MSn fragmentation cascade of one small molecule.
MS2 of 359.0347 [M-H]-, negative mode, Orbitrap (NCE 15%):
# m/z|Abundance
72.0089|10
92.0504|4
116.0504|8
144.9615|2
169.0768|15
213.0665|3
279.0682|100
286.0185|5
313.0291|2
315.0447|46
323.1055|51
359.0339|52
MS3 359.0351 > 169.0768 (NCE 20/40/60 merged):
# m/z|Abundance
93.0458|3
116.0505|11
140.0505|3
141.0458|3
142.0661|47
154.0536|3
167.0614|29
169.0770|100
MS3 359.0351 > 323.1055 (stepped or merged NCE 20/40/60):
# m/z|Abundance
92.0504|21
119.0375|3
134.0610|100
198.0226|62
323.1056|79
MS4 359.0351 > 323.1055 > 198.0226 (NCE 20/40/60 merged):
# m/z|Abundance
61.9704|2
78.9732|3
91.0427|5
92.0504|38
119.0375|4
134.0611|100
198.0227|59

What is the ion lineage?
C18H13Cl2N2O2- -(C7H4Cl2O2)-> C11H9N2-
What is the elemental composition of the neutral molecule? C18H14Cl2N2O2
Name: GNF-Pf-4188
Structure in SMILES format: O=C(O)C1Cc2c([nH]c3ccccc23)C(c2ccc(Cl)cc2Cl)N1
